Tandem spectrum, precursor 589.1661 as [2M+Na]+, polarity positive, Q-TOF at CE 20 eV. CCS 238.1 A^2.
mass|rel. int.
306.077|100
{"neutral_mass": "283.0878", "formula": "C13H17NO4S"}
